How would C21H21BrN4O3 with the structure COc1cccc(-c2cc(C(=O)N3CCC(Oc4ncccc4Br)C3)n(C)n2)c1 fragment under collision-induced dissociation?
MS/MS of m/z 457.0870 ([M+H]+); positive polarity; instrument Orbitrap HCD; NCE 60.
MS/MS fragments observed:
**Small (below 5%)** 172.063	284.139
**Medium (5-30%)** 68.049	96.044	173.955
**Large (above 30% of base peak)** 146.060	187.086	215.081
